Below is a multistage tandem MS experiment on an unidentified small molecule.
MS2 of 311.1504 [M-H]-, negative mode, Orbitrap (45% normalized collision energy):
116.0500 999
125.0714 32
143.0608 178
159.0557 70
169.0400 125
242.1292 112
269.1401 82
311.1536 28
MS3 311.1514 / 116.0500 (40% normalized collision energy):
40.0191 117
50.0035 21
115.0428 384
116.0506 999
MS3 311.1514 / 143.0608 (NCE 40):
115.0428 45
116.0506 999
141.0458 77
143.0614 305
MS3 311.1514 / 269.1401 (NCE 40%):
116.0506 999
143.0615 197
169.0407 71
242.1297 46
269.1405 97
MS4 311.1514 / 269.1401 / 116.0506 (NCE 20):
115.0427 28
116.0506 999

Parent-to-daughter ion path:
C17H19N4O2-, minus C9H13N3O2 gives C8H6N-
C17H19N4O2-, minus C8H12N2O2 gives C9H7N2-
C17H19N4O2-, minus C2H2O gives C15H17N4O-, minus C7H11N3O gives C8H6N-
Q: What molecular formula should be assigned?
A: C17H20N4O2
Q: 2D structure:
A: CC(=O)N1CCC(NC(=O)c2ccccc2-c2cn[nH]c2)CC1
